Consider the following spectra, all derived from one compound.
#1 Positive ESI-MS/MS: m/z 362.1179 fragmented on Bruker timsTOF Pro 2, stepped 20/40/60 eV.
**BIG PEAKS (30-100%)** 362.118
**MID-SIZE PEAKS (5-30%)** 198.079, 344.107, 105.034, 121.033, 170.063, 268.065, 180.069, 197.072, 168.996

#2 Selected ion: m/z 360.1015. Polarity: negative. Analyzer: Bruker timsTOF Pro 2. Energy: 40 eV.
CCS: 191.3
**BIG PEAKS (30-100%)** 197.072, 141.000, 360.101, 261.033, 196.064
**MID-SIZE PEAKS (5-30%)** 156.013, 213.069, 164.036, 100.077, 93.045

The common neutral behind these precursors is 361.1106 from 362.1179 as [M+H]+, 361.1088 from 360.1015 as [M-H]-.
formula: C17H19N3O4S
fragments: from the [M+H]+ precursor, 344.107 C17H18N3O3S+; 268.065 C12H14NO4S+; 197.072 C12H9N2O+; 170.063 C8H12NOS+; 105.034 C7H5O+
name: 3-[(3-hydroxypiperidin-1-yl)sulfonyl]-N-(pyridin-2-yl)benzamide
smiles: O=C(Nc1ccccn1)c1cccc(S(=O)(=O)N2CCCC(O)C2)c1
